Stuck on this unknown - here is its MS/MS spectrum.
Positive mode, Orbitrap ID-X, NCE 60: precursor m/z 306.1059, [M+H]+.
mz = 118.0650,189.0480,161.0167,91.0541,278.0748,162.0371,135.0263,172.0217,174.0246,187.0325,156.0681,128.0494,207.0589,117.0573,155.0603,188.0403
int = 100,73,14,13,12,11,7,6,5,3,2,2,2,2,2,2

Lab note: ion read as [M+H]+, so M = 306.1059 - 1.0073 = 305.0986 Da.
Accurate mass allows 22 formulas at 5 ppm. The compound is C18H15N3S (-0.1 ppm, 13 rings plus double bonds).
MS2 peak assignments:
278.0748 C16H12N3S+, loss of ethylene (C2H4)
189.0480 C10H9N2S+, loss of C8H7N
187.0325 C10H7N2S+, loss of C8H9N
174.0246 C9H6N2S+, loss of C9H10N
172.0217 C10H6NS+, loss of C8H10N2
162.0371 C9H8NS+, loss of C9H8N2
161.0167 C8H5N2S+, loss of C10H11N
135.0263 C8H7S+, loss of C10H9N3
118.0650 C8H8N+, loss of C10H8N2S
Each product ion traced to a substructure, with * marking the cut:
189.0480 *C=Nc1sc2c(c1C#N)CCCC2
187.0325 *C=Nc1sc2c(c1C#N)CCCC2
162.0371 *c1sc2c(c1C#N)CCCC2
135.0263 *c1sc2c(c1*)CCCC2
Correct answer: N#Cc1c(N=Cc2c[nH]c3ccccc23)sc2c1CCCC2 with formula C18H15N3S
